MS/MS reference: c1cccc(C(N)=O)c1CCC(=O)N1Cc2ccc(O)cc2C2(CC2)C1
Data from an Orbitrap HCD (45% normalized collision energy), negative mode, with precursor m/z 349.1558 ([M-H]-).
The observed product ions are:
<5% | 143.050 [C10H7O-] 144.045 [C9H6NO-] 157.052 [C10H7NO-] 158.061 [C10H8NO-] 183.055 [C11H7N2O-] 218.117 [C13H16NO2-] 331.145 [C21H19N2O2-]
5-30% | 131.050 [C9H7O-] 145.065 [C10H9O-] 147.081 [C10H11O-] 159.068 [C10H9NO-] 172.076 [C11H10NO-] 174.055 [C10H8NO2-]
>30% | 41.998 [CNO-] 174.092 [C11H12NO-]
